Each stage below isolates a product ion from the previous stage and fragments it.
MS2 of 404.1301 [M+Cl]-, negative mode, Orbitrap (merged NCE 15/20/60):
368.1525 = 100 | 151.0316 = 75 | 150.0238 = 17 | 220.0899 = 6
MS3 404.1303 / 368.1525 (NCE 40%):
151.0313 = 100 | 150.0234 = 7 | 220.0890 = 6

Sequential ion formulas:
C19H20ClFN5O2-, minus ClH gives C19H19FN5O2-
1. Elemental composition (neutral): C19H20FN5O2
2. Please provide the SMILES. O=C(c1n[nH]c2c1CCCC2)N1CCC(Nc2nc3c(F)cccc3o2)C1
